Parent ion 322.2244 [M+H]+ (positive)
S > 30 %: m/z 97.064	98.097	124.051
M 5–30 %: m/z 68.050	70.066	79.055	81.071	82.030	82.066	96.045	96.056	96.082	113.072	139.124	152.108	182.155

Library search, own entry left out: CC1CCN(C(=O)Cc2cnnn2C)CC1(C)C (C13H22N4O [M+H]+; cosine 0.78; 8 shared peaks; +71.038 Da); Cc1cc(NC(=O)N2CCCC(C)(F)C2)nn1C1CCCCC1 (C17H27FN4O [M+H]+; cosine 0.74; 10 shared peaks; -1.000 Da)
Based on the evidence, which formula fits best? C16H27N5O2
Structural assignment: CC1CN(C(=O)C(C)(C)C)CC(C)N1C(=O)Cc1cnnn1C
Common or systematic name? 1-{3,5-dimethyl-4-[2-(1-methyl-1H-1,2,3-triazol-5-yl)acetyl]piperazin-1-yl}-2,2-dimethylpropan-1-one
Instrument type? Bruker timsTOF Pro 2
Energy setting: 60 eV
CCS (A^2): 175.0
